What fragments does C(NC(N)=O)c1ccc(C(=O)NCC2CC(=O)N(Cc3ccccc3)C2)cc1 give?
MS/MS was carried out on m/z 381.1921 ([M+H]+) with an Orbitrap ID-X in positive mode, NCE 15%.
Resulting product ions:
{91.054, 8}, {134.060, 8}, {177.066, 46}, {321.160, 21}, {338.186, 100}, {364.165, 14}, {381.192, 12}
